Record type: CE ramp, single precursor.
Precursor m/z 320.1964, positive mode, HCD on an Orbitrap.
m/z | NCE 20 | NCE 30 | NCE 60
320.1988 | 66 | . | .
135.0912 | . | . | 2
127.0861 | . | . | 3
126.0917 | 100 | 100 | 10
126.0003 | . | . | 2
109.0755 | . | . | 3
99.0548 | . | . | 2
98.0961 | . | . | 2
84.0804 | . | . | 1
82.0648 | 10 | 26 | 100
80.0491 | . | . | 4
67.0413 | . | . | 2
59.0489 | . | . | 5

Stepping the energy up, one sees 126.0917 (C7H12NO+) lose its lead to 82.0648 (C5H8N+).
- Which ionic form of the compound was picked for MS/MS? [M+H]+
- Which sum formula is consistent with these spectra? C17H25N3O3
- Translate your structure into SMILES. N1CCC(CCC(=O)Nc2cccc(NC(=O)C(C)OC)c2)C1
